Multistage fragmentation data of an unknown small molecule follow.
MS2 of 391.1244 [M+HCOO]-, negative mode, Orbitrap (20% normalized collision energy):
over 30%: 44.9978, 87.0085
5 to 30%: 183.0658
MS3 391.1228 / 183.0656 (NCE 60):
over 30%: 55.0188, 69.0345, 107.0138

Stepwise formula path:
C16H23O11-, minus C7H12O7 gives C9H11O4-
FORMULA	C15H22O9
NAME	2-[(4-hydroxy-3,5-dimethoxyphenyl)methoxy]-6-(hydroxymethyl)oxane-3,4,5-triol
SMILES	COc1cc(COC2OC(CO)C(O)C(O)C2O)cc(OC)c1O
